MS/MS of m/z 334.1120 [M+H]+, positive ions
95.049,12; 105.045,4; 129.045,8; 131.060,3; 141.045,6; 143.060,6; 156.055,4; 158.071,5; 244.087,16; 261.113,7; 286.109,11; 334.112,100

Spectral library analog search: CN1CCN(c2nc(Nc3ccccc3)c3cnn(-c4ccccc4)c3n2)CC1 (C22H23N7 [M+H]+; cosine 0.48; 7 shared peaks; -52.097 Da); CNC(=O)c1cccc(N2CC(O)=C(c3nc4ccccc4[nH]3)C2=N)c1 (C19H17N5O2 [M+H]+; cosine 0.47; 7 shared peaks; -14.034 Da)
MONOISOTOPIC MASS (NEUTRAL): 333.1048
Formulas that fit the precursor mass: C18H15N5S (-0.3 ppm), C10H25ClN3O3PS (+1.3 ppm), C9H21ClFN5O3S (+2.9 ppm); 32 CHNOPSFCl formulas within 5 ppm
State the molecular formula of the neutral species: C18H15N5S
Rings/DBs: 14
2D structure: CSc1nc(Nc2ccccc2)c2cnn(-c3ccccc3)c2n1
Molecule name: 6-(methylsulfanyl)-N,1-diphenyl-1H-pyrazolo[3,4-d]pyrimidin-4-amine
Instrument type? Orbitrap ID-X
Which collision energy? merged NCE 20/60
